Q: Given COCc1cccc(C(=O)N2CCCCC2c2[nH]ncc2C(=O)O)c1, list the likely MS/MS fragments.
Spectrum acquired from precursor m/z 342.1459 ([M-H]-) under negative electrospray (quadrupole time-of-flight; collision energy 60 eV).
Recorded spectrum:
large (> 30 %): m/z 80.037,106.052,117.045 [C7H5N2-],121.077 [C7H9N2-],157.054 [C10H7NO-]
medium (5–30 %): m/z 103.053,133.077,176.083 [C9H10N3O-]
CCS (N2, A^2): 188.9
